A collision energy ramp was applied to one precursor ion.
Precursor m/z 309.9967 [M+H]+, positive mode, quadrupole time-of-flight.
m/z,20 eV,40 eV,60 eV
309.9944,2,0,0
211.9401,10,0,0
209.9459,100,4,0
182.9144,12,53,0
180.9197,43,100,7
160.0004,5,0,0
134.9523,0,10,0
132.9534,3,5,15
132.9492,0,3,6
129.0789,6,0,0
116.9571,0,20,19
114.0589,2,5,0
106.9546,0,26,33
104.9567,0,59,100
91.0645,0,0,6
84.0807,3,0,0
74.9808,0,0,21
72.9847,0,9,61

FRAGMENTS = 209.9459 C5H5ClNO2S2+
FORMULA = C10H12ClNO4S2
SMILES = O=C(O)CN(CC1CC1)S(=O)(=O)c1ccc(Cl)s1
